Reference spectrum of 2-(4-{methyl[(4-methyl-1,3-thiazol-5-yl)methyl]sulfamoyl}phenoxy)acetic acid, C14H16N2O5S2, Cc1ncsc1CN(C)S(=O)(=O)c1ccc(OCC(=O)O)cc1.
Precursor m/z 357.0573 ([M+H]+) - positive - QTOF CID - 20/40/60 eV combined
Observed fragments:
peaks = [
    (100.022, 124, "C4H6NS+"),
    (112.022, 109, "C5H6NS+"),
    (113.030, 724, "C5H7NS+"),
    (127.033, 120, "C5H7N2S+"),
    (141.048, 152, "C6H9N2S+"),
    (357.058, 1000, "C14H17N2O5S2+")
]
